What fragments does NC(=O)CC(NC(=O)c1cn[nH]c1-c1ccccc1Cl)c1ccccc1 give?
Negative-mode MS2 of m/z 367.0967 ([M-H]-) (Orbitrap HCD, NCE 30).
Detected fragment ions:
strong (>30%): 177.022 184.051 220.028 308.059
medium (5-30%): 41.998 58.029 331.120 367.097
weak (<5%): 146.061 159.056 183.043 186.067 189.066 202.017 288.114
